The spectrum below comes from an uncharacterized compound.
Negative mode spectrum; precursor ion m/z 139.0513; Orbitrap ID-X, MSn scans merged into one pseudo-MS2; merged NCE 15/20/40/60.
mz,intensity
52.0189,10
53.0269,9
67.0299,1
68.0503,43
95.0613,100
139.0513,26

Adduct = [M-H]-
Formula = C6H8N2O2
Smiles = Cc1cnn(C)c1C(=O)O
